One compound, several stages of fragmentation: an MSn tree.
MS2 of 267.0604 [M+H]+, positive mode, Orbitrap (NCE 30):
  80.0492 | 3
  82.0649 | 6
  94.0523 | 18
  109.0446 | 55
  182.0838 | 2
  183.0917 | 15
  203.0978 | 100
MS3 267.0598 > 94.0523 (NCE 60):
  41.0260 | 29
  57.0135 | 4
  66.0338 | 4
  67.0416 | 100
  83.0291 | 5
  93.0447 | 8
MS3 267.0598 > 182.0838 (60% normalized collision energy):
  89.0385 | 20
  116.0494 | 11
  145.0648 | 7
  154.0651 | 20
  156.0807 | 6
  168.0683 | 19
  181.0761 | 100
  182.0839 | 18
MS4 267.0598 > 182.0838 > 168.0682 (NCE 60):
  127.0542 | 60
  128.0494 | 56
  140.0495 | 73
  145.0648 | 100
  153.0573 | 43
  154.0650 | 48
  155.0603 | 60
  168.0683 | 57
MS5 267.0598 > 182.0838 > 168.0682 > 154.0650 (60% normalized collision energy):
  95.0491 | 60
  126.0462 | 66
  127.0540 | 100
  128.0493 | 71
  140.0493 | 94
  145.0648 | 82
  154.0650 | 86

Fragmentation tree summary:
C12H12FN2O2S+ -(C7H6FO2S)-> C5H6N2+
formula	C12H11FN2O2S
smiles	O=S(=O)(Cc1ccc(F)cc1)Nc1cccnc1
name	1-(4-fluorophenyl)-N-(pyridin-3-yl)methanesulfonamide
